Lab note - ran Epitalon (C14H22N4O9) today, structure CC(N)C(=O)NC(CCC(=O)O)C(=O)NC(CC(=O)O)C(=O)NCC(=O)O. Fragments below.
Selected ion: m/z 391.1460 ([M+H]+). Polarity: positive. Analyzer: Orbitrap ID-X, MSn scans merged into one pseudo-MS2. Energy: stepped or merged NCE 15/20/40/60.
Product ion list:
316.1147 11 C12H18N3O7+
201.0873 100 C8H13N2O4+
191.0666 61 C6H11N2O5+
173.0924 69 C7H13N2O3+
173.0561 10 C6H9N2O4+
156.0292 21 C6H6NO4+
155.0816 17 C7H11N2O2+
122.0965 32
110.0237 33 C5H4NO2+
102.0550 87 C4H8NO2+
88.0393 34 C3H6NO2+
85.0397 13 C3H5N2O+
84.0444 56 C4H6NO+
56.0495 18 C3H6N+
44.0495 57 C2H6N+
43.0179 17 C2H3O+
